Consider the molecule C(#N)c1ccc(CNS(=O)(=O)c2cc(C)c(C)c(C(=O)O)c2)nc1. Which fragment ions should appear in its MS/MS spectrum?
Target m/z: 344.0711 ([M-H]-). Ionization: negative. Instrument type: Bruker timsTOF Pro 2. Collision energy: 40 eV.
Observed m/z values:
(132.056,100) "C7H6N3-" | (195.095,43) | (121.065,29) "C8H9O-" | (105.045,13) "C6H5N2-" | (149.060,12) "C9H9O2-" | (220.094,11) | (259.057,10) "C13H11N2O2S-" | (260.057,9)
CCS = 177.5
